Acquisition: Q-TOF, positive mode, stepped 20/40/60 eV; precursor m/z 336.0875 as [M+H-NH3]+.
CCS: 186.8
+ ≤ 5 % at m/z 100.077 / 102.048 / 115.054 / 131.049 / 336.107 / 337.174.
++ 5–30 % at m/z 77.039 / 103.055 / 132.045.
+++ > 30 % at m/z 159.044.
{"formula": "C19H16N2O5", "smiles": "Cc1c(C(=O)OCC(=O)Nc2ccccc2C(N)=O)oc2ccccc12", "name": "[(2-carbamoylphenyl)carbamoyl]methyl 3-methyl-1-benzofuran-2-carboxylate"}
